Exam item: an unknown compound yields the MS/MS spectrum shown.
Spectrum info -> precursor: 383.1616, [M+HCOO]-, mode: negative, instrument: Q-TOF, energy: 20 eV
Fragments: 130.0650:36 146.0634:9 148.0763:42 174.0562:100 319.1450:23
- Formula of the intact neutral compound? C20H22N2O3
- Assigned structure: COc1ccccc1C1CC1NC(=O)NC1c2ccccc2CC1O
- Record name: 1-(2-hydroxy-2,3-dihydro-1H-inden-1-yl)-3-[2-(2-methoxyphenyl)cyclopropyl]urea
